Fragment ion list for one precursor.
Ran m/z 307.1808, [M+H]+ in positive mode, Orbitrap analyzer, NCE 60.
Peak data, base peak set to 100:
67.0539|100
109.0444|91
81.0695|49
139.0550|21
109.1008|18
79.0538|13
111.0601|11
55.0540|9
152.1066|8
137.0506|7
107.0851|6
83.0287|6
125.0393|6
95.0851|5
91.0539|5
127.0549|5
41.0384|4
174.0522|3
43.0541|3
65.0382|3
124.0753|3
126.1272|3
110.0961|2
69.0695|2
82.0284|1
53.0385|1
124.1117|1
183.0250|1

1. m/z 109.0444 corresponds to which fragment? C7H6F+
2. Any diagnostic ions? 109.0444 = fluorobenzyl
3. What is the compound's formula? C17H23FN2O2
4. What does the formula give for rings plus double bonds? 7
5. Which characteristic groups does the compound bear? methoxy; urea; benzene ring; piperidine; aryl fluoride
6. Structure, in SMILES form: C(=O)(NCc1cc(F)ccc1OC)N1CCC2(CCC2)CC1
